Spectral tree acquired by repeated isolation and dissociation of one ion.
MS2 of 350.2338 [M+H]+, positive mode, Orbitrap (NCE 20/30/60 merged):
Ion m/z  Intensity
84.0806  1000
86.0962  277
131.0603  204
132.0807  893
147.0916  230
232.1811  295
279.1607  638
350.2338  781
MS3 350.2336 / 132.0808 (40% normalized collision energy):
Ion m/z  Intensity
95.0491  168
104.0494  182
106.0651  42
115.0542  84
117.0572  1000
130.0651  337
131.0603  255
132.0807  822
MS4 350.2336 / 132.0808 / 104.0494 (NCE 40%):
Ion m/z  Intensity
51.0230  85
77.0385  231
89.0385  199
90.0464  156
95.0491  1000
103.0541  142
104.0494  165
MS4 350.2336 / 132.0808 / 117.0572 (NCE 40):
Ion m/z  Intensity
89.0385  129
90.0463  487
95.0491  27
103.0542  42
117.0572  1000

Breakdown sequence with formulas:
C21H28N5+, minus C12H18N4 gives C9H10N+, minus C2H4 gives C7H6N+
C21H28N5+, minus C12H18N4 gives C9H10N+, minus CH3 gives C8H7N+
What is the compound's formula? C21H27N5
What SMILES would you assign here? NCCCCN(Cc1nc2ccccc2[nH]1)C1CCCc2cccnc21
